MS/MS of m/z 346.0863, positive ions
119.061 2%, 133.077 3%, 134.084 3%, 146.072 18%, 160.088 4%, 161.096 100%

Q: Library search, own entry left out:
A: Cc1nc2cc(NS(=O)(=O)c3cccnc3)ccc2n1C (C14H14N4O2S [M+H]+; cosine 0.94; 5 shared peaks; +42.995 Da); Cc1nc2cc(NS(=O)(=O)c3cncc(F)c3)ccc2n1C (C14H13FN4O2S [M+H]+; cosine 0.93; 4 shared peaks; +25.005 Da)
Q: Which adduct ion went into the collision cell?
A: [M+H]+
Q: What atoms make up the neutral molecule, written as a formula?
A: C16H15N3O4S
Q: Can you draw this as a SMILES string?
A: c1(S(=O)(=O)Nc2ccc3c(C)n(C)nc3c2)ccc(C(=O)O)cc1
Q: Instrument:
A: Bruker timsTOF Pro 2
Q: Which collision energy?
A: 40 eV
Q: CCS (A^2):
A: 186.2
